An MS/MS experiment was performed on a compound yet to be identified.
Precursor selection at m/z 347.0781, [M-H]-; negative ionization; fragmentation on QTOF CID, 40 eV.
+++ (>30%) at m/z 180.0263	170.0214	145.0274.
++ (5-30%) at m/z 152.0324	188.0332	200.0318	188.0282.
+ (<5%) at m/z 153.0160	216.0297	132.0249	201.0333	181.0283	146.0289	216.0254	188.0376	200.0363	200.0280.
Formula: C16H11F3N4O2
Smiles: FC(F)(F)c1cccc(C(=O)NCc2nc(-c3ccccn3)no2)c1
